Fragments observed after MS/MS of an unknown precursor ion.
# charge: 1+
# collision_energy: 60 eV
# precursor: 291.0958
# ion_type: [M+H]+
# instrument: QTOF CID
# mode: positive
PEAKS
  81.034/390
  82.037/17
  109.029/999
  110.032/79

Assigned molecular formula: C12H13F3N2O3. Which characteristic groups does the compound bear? amide; pyrrolidine; furan; trifluoromethyl. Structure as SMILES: Cc1cc(C(=O)N2CC(C(N)=O)C(C(F)(F)F)C2)co1.
